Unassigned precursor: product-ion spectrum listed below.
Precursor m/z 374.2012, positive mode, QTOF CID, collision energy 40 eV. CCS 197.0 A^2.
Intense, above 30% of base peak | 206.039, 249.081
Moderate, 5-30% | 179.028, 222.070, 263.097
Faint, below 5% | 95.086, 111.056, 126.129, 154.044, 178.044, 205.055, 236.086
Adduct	[M+H]+
Neutral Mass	373.1936
Precursor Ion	C19H28N5OS+
Fragments	263.097 C12H15N4OS+; 249.081 C11H13N4OS+; 206.039 C9H8N3OS+; 126.129 C8H16N+
Formula	C19H27N5OS
Rdbe	9
Groups	amide; tertiary amine; piperazine; pyrazole; thiazole
Smiles	CCc1csc(-n2cc(C(=O)N3CCN(C)CC34CCCCC4)cn2)n1
